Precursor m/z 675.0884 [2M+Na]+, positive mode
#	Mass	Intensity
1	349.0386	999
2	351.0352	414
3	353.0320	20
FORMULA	C14H15ClN2O3S
INSTRUMENT	Bruker timsTOF Pro 2
COLLISION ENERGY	20 eV
CCS	253.7
